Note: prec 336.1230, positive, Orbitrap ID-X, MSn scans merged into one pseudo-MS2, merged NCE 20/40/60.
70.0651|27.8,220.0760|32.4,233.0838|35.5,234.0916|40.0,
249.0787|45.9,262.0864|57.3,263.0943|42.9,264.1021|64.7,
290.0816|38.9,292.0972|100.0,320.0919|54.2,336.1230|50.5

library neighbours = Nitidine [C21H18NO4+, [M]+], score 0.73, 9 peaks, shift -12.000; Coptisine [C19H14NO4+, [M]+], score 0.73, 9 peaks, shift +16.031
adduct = [M]+
formula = C20H18NO4+
np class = Alkaloids; Tyrosine alkaloids; Protoberberine alkaloids
groups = methoxy; benzene ring; pyridine
name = Epiberberine
smiles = [n+]12cc3c4c(ccc3cc1-c1cc(OC)c(OC)cc1CC2)OCO4
